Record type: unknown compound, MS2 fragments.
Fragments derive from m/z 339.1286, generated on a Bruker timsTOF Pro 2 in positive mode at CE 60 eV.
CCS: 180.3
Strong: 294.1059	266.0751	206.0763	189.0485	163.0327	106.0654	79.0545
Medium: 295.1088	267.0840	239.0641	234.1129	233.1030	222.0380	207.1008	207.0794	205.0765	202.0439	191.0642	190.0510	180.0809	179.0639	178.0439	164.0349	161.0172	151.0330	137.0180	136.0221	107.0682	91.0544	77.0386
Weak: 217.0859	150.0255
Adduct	[M+H]+
Formula	C18H18N4OS
Smiles	n1cnc2sc3c(c2c1NC(C(N)=O)c1ccccc1)CCCC3
Name	2-phenyl-2-({8-thia-4,6-diazatricyclo[7.4.0.0,2,7]trideca-1(9),2,4,6-tetraen-3-yl}amino)acetamide
